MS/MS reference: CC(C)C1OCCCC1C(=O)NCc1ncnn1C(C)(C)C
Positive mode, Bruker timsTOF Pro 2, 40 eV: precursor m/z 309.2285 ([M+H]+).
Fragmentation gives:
70.0409 78
71.0501 91
81.0710 51
82.0407 349
99.0671 999
109.1021 644
125.0464 66
127.1125 354
137.0968 104
155.1072 90
181.1093 30
235.1563 161
CCS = 176.2
